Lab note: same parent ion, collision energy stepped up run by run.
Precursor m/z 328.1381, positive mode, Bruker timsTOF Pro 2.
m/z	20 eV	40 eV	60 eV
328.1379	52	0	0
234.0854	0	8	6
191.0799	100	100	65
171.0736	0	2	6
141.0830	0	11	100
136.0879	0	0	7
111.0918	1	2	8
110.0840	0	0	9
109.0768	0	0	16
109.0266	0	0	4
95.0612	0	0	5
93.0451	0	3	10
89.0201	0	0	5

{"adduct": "[M+H]+", "fragments": "191.0799 C8H10F3N2+", "formula": "C14H16F3N5O", "smiles": "Cc1nccnc1C(=O)NC(c1c(C)nn(C)c1C)C(F)(F)F", "name": "3-methyl-N-[2,2,2-trifluoro-1-(1,3,5-trimethyl-1H-pyrazol-4-yl)ethyl]pyrazine-2-carboxamide"}
